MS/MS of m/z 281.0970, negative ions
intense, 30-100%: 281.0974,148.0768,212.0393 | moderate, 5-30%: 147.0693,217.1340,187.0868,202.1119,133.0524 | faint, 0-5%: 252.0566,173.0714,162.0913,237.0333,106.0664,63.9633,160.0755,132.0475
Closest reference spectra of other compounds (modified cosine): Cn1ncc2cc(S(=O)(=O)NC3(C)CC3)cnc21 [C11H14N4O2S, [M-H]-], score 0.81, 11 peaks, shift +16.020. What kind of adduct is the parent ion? [M-H]-. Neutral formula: C13H18N2O3S. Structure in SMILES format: c1cc(N(C)C(C)=O)ccc1S(=O)(=O)NC1(C)CC1. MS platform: Bruker timsTOF Pro 2. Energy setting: stepped 20/40/60 eV. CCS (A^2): 167.6.
